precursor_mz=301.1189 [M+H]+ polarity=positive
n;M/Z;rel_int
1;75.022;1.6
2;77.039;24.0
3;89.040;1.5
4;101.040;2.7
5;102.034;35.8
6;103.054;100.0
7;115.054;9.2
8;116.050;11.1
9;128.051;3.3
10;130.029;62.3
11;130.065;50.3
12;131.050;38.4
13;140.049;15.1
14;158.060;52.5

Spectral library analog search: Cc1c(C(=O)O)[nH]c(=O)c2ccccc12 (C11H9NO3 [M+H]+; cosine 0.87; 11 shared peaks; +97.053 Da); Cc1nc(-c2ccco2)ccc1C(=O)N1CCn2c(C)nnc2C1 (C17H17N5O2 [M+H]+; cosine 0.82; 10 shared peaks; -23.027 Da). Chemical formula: C16H16N2O4. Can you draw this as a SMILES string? Cc1c(C(=O)NC2CC(C(=O)O)C2)[nH]c(=O)c2ccccc12. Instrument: Bruker timsTOF Pro 2. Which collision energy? 60 eV. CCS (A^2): 174.5.
